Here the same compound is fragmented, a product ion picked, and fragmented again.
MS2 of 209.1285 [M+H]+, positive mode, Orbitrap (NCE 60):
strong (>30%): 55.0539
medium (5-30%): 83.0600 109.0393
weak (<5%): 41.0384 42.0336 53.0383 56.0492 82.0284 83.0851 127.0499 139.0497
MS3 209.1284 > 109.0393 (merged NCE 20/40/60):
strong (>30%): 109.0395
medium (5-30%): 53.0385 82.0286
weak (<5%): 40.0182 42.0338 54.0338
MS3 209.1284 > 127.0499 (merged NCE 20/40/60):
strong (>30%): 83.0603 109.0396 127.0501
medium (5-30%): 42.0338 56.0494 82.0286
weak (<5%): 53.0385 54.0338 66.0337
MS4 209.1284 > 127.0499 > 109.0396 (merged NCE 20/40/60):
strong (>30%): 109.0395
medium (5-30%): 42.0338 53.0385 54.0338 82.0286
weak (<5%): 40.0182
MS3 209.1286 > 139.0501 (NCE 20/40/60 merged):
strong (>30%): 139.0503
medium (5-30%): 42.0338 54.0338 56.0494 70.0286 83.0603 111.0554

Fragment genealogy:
C11H17N2O2+ -(C6H12O)-> C5H5N2O+
C11H17N2O2+ -(C6H10)-> C5H7N2O2+ -(H2O)-> C5H5N2O+
C11H17N2O2+ -(C5H10)-> C6H7N2O2+
{"formula": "C11H16N2O2", "smiles": "Cn1cc(C(=O)O)c(C2CCCCC2)n1", "name": "3-cyclohexyl-1-methyl-1H-pyrazole-4-carboxylic acid"}
